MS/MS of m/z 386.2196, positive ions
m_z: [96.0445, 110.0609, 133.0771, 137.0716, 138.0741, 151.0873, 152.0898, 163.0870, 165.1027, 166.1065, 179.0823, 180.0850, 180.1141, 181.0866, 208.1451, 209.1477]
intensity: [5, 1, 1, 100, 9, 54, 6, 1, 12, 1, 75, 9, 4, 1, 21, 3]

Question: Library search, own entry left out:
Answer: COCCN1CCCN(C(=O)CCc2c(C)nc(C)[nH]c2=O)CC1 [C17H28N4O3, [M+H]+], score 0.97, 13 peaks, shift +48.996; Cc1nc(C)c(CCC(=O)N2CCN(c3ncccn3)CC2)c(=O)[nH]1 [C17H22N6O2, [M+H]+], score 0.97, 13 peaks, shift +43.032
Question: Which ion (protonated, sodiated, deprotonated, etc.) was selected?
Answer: [M+H]+
Question: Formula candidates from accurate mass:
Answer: C14H33Cl2N7O (-0.1 ppm), C20H27N5O3 (+2.4 ppm), C12H32ClN9OS (-4.1 ppm), C19H32ClF4N (-9.4 ppm), C12H26F3N9O2 (-9.9 ppm); 53 CHNOPSFCl formulas within 10 ppm
Question: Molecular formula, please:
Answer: C20H27N5O3
Question: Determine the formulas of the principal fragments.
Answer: 208.1451 C11H18N3O+; 180.1141 C9H14N3O+; 179.0823 C9H11N2O2+; 165.1027 C9H13N2O+; 151.0873 C8H11N2O+; 137.0716 C7H9N2O+; 96.0445 C5H6NO+
Question: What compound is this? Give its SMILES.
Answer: CCOc1cccc(N2CCN(C(=O)CCc3c(C)nc(C)[nH]c3=O)CC2)n1
Question: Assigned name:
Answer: 5-{3-[4-(6-ethoxypyridin-2-yl)piperazin-1-yl]-3-oxopropyl}-2,6-dimethyl-3,4-dihydropyrimidin-4-one
Question: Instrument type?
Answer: Bruker timsTOF Pro 2
Question: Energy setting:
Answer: 40 eV
Question: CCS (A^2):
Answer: 189.4
